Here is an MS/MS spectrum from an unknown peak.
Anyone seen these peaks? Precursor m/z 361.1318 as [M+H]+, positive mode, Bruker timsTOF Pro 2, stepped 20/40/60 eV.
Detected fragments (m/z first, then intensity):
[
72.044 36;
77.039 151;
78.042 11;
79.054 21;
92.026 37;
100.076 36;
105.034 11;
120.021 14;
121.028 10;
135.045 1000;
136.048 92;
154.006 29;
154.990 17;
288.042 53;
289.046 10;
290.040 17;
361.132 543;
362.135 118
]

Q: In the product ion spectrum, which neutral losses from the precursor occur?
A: C4H11N (diethylamine) to 288.042
Q: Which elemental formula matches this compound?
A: C19H21ClN2O3
Q: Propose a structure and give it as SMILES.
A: CCN(CC)C(=O)c1ccc(NC(=O)c2ccccc2OC)cc1Cl
